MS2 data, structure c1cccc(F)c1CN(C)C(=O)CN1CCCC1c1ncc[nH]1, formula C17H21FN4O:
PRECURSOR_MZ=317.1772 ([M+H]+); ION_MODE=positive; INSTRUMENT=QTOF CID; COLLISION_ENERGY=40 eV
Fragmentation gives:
- FAINT (<5%): 180.0823 84.0811 69.0450
- MODERATE (5-30%): 150.1033 121.0770 109.0454
- INTENSE (>30%): 249.1402 82.0655
Ion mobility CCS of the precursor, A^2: 174.8
